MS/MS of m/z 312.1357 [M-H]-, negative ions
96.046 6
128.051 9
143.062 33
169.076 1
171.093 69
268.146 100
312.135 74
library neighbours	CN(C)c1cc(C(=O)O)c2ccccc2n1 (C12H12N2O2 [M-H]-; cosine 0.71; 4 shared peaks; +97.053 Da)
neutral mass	313.1426
formula	C17H19N3O3
groups	carboxylic acid; amide; benzene ring; pyrazole
smiles	CCn1ncc(C(=O)N2CC(C)(C(=O)O)C2)c1-c1ccccc1
instrument	Bruker timsTOF Pro 2
collision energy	20 eV
ccs	179.6
